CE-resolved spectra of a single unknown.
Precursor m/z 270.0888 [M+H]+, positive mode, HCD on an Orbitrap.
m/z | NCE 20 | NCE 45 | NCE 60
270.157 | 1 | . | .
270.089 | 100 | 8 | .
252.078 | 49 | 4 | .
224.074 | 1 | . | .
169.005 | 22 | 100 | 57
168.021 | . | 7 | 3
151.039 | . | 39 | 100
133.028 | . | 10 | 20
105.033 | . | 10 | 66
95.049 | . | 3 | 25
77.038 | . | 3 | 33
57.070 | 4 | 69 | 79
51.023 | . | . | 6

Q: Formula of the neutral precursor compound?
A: C13H16ClNO3
Q: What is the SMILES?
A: CC(C)(C)C(=O)NCc1ccc(Cl)c(C(=O)O)c1
